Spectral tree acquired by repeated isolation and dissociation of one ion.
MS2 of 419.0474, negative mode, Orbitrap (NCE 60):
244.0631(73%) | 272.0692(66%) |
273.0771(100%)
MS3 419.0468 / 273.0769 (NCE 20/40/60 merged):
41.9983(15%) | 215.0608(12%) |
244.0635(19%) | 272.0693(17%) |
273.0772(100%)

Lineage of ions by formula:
C22H13Cl2N4O-, minus C6H4Cl2 gives C16H9N4O-
So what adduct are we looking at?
[M-H]-
Chemical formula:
C22H14Cl2N4O
Structure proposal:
O=C(Nc1ccc2[nH]nc(-c3ccc4[nH]ccc4c3)c2c1)c1c(Cl)cccc1Cl
What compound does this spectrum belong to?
MD2-TLR4-IN-1
